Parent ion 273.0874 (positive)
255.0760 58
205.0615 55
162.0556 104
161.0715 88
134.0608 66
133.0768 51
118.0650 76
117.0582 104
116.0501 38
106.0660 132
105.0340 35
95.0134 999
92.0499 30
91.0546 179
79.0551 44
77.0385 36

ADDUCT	[M+H]+
CANDIDATE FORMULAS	C14H12N2O4 (+1.5 ppm), C11H19ClF2OS (-4.4 ppm), C13H17ClO4 (-5.2 ppm), C8H13N6O3P (+5.3 ppm); 34 CHNOPSFCl formulas within 10 ppm
FORMULA	C14H12N2O4
PRECURSOR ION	C14H13N2O4+
FRAGMENTS	255.0760 C14H11N2O3+; 162.0556 C9H8NO2+; 161.0715 C9H9N2O+; 134.0608 C8H8NO+; 118.0650 C8H8N+; 117.0582 C8H7N+; 106.0660 C7H8N+; 95.0134 C5H3O2+
GROUPS	amide; carbamate; benzene ring; furan
SMILES	O=C(Nc1cccc(N2CCOC2=O)c1)c1ccco1
INSTRUMENT	Bruker timsTOF Pro 2
COLLISION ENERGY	40 eV
CCS	156.7
